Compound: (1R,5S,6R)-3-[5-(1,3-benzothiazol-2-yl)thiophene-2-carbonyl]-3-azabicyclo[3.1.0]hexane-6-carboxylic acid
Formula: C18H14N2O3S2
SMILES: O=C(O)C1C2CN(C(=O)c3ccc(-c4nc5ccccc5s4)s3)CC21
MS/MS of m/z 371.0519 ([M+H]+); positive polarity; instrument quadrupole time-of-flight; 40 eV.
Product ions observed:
108.045:3[C6H6NO+] 215.995:21[C11H6NS2+] 218.010:8[C11H8NS2+] 231.018:4 243.989:100[C12H6NOS2+] 286.000:2 371.052:13[C18H15N2O3S2+]
CCS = 192.5
